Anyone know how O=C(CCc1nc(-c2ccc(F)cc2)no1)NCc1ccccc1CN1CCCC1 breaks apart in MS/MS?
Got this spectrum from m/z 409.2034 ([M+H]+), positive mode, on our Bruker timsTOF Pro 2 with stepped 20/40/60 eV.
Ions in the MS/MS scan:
77.0388, 3 C6H5+; 91.0544, 6 C7H7+; 93.0701, 11 C7H9+; 105.0702, 20 C8H9+; 118.0657, 17 C8H8N+; 119.0496, 5 C8H7O+; 120.0813, 27 C8H10N+; 121.0706, 8
131.0859, 2 C10H11+; 137.0516, 6 C7H6FN2+; 146.0608, 17; 148.0565, 8; 174.0923, 9; 174.1283, 9 C12H16N+; 191.0622, 8 C10H8FN2O+; 202.0870, 35
338.1302, 3 C19H17FN3O2+; 409.2043, 100 C23H26FN4O2+
